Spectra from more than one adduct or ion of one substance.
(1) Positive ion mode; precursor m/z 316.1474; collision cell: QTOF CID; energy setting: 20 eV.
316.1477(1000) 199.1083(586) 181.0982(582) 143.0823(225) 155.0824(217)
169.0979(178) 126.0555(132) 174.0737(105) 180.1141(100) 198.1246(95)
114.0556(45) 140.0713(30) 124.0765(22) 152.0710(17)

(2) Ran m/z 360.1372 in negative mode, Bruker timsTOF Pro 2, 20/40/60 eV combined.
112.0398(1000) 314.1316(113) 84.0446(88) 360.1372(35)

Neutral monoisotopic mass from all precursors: 315.1401 from 316.1474 as [M+H]+, 315.1390 from 360.1372 as [M+HCOO]-.
{"formula": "C14H19F2N3O3", "fragments": "from the [M+H]+ precursor, 174.0737 C8H10F2NO+; 143.0823 C6H11N2O2+; 126.0555 C6H8NO2+; 114.0556 C5H8NO2+", "smiles": "CNC(=O)C1CC(=O)N(C2CN(C(=O)C3CC(F)(F)C3)C2)C1"}
